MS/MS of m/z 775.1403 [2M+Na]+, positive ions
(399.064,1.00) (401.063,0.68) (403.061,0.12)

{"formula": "C19H18Cl2N2O2", "instrument": "Bruker timsTOF Pro 2", "collision_energy": "stepped 20/40/60 eV", "ccs": "259.8"}
